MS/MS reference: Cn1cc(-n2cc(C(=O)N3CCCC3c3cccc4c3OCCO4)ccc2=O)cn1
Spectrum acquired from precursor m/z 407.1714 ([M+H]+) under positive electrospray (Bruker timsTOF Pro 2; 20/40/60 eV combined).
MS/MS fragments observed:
95.0126|2; 108.0560|6; 117.0699|2; 133.0401|4; 146.0684|6; 147.0562|5; 148.0761|3; 149.0613|2; 150.0668|4; 161.0350|2; 174.0668|20; 175.0610|9; 176.0798|3; 189.0919|8; 202.0620|100; 204.0764|12; 204.1023|12; 271.1200|5; 407.1722|72
CCS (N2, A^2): 191.0
